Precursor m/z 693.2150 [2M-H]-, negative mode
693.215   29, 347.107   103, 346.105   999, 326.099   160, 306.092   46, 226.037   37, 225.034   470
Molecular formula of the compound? C14H19F2N3O3S. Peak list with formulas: 306.092 C14H16N3O3S-. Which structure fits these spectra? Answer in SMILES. c1cc(C(C)NC(=O)N2CCCC2C(F)F)cc(S(N)(=O)=O)c1. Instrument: Bruker timsTOF Pro 2. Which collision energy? stepped 20/40/60 eV. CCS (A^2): 243.8.
